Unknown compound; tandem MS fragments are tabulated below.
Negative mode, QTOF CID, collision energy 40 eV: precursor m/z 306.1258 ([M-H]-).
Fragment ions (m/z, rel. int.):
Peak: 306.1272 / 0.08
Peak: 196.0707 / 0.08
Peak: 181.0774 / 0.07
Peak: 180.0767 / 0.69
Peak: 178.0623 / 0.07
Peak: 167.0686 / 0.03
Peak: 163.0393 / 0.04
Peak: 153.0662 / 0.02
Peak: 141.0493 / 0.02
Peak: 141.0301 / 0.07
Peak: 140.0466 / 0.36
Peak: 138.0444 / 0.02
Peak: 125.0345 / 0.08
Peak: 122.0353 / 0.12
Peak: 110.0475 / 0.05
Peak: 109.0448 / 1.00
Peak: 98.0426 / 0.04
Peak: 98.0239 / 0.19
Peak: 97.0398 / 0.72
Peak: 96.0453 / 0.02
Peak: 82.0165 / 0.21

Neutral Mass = 307.1332
Fragments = 180.0767 C8H10N3O2-, 140.0466 C5H6N3O2-, 125.0345 C5H5N2O2-, 122.0353 C5H4N3O-, 109.0448 C7H6F-, 98.0239 C4H4NO2-, 97.0398 C4H5N2O-, 82.0165 C3H2N2O-
Formula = C15H18FN3O3
Smiles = Cn1nc(C(=O)NC(C)(CO)Cc2ccccc2F)cc1O
